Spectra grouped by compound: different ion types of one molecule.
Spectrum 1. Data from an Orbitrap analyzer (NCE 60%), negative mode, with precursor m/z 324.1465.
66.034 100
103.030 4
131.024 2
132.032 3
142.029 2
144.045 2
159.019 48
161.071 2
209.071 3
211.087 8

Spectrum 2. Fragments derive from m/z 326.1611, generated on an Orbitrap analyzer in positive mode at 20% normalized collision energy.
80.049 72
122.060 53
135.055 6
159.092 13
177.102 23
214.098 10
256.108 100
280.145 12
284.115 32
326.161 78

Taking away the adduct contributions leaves 325.1538 from 324.1465 as [M-H]-; 325.1538 from 326.1611 as [M+H]+.
1. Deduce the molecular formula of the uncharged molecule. C17H19N5O2
2. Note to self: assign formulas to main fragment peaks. from the [M+H]+ precursor, 284.115 C14H14N5O2+; 135.055 C7H7N2O+; 122.060 C7H8NO+; 80.049 C5H6N+
3. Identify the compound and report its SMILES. CC(C)n1nnc2ccc(NC(=O)CCn3cccc3)cc2c1=O
